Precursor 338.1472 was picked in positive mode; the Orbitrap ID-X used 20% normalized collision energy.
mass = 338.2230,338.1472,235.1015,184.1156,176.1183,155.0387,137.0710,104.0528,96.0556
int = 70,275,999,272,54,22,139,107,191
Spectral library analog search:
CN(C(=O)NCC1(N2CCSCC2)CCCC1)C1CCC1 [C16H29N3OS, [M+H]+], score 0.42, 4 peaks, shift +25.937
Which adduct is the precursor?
[M+H]+
Formula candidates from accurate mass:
C11H20FN5O6 (+0.5 ppm), C17H18F3N3O (-0.8 ppm), C15H23N5S2 (+1.3 ppm), C14H19N5O5 (+3.9 ppm), C14H28ClN3S2 (-4.1 ppm); 21 CHNOPSFCl formulas within 5 ppm
Which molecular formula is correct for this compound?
C15H23N5S2
Exercise: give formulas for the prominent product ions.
235.1015 C11H15N4S+, 184.1156 C10H18NS+, 104.0528 C4H10NS+
Q: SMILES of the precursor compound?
Cc1cn2nc(NCC3(N4CCSCC4)CCCC3)sc2n1
